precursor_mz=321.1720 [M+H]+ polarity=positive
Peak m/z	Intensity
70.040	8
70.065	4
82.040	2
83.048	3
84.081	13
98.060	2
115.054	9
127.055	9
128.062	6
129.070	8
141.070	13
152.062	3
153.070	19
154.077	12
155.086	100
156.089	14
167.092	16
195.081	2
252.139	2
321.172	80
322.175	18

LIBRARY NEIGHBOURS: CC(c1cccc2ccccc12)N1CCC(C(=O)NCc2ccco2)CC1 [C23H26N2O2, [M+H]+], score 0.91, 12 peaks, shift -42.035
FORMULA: C19H20N4O
PRECURSOR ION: C19H21N4O+
FRAGMENTS: 167.092 C7H11N4O+; 155.086 C12H11+; 153.070 C12H9+
GROUPS: amide; benzene ring
SMILES: CC(c1ccc2ccccc2c1)N(C(=O)Cn1cncn1)C1CC1
INSTRUMENT: Bruker timsTOF Pro 2
COLLISION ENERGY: stepped 20/40/60 eV
CCS: 180.1
